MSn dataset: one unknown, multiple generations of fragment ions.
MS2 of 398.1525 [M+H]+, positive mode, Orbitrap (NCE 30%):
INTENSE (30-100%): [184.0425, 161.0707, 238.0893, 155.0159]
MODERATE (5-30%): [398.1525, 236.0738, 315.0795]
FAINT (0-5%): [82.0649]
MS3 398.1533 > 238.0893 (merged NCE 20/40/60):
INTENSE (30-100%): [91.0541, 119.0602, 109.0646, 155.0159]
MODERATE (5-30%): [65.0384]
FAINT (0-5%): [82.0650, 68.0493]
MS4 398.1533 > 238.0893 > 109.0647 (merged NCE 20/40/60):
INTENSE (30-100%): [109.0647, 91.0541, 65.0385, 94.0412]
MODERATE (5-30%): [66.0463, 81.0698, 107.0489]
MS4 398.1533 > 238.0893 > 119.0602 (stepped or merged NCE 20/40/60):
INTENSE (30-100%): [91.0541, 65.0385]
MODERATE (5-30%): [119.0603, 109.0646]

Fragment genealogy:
C21H24N3O3S+ -(C9H8N2O)-> C12H16NO2S+
formula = C21H23N3O3S
smiles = c1cc(C)ccc1S(=O)(=O)N1CCC(n2cnc3ccc(C)cc3c2=O)CC1
name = 6-METHYL-3-[1-(4-METHYLBENZENESULFONYL)PIPERIDIN-4-YL]-3,4-DIHYDROQUINAZOLIN-4-ONE
